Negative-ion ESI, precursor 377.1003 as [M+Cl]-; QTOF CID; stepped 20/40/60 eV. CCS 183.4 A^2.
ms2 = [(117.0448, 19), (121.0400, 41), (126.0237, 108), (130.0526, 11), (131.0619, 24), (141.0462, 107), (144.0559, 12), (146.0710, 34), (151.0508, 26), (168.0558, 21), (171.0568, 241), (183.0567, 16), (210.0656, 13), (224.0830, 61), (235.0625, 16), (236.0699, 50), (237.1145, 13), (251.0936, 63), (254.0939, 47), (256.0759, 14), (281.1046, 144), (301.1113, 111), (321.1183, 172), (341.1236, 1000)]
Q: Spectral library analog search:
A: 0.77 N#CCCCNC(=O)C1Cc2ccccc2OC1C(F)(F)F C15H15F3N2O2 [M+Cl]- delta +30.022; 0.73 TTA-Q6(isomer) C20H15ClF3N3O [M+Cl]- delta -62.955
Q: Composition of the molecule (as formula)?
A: C15H17F3N4O2
Q: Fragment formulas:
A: 341.1236 C15H16F3N4O2-; 321.1183 C15H15F2N4O2-; 301.1113 C15H14FN4O2-; 281.1046 C15H13N4O2-; 254.0939 C14H12N3O2-; 224.0830 C13H10N3O-; 171.0568 C10H7N2O-; 121.0400 C6H5N2O-
Q: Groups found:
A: amide; tertiary amine; benzene ring; morpholine; imidazole; trifluoromethyl
Q: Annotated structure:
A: O=C(NCc1nc2ccccc2[nH]1)C1COCCN1CC(F)(F)F
